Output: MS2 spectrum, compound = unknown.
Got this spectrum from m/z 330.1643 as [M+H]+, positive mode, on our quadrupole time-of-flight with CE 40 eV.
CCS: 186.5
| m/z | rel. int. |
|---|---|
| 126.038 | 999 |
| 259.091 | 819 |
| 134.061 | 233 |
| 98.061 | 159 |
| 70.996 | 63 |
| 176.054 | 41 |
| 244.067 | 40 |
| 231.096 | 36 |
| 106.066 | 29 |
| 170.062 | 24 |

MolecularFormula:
C18H23N3OS
Please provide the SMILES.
CCc1nc(CNc2ccc(C(=O)N3CCCC3)cc2C)cs1
